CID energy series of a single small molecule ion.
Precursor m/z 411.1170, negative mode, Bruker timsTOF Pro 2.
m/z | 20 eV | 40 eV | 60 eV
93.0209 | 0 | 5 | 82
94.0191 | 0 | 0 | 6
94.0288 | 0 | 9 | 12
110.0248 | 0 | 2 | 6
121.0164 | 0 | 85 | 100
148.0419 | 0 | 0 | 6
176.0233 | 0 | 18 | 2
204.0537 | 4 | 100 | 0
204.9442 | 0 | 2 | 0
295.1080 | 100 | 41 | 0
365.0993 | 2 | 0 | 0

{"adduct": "[M+HCOO]-", "formula": "C18H17F3N2O3", "smiles": "O=C(c1ccc(OCc2ccccc2)nc1)N1CCC(O)(C(F)(F)F)C1", "name": "1-[6-(benzyloxy)pyridine-3-carbonyl]-3-(trifluoromethyl)pyrrolidin-3-ol"}
